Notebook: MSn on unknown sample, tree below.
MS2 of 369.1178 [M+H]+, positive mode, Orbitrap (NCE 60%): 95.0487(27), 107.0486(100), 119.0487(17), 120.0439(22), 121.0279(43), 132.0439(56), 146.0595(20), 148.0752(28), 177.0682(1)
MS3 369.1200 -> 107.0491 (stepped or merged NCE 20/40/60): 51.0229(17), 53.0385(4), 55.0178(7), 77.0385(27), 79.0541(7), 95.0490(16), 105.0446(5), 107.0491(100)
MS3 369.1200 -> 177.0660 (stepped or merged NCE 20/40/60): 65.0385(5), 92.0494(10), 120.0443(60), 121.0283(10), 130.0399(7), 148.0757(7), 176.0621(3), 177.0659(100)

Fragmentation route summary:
C18H17N4O5+ -(C11H10N4O4)-> C7H7O+
Formula	C18H16N4O5
Smiles	O=C(Cn1nnc2ccccc2c1=O)NC(Cc1ccc(O)cc1)C(=O)O
